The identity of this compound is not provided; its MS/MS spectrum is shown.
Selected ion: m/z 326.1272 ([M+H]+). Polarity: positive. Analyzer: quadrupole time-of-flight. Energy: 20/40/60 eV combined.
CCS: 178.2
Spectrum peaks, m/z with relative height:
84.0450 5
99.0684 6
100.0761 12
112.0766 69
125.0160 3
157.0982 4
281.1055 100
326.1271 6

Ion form [M+H]+; neutral M computed as 326.1272 - 1.0073 = 325.1199.
Taking C15H20ClN3O3 from the 46 candidates at 10 ppm (+1.9 ppm error, RDBE 7).
Peak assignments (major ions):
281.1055 C14H18ClN2O2+, loss of formamide (or NH3 + CO) (CH3NO)
157.0982 C7H13N2O2+, loss of C8H8ClNO
125.0160 C7H6Cl+, loss of C8H15N3O3; chlorobenzyl
112.0766 C6H10NO+, loss of C9H11ClN2O2
100.0761 C5H10NO+, loss of C10H11ClN2O2; methylene-morpholinium
99.0684 C5H9NO+, loss of C10H12ClN2O2
84.0450 C4H6NO+, loss of C11H15ClN2O2
Identified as (2R,3S)-4-({[(3-chlorophenyl)methyl]carbamoyl}methyl)-2-methylmorpholine-3-carboxamide (C15H20ClN3O3); SMILES: CC1OCCN(CC(=O)NCc2cccc(Cl)c2)C1C(N)=O
Caveat: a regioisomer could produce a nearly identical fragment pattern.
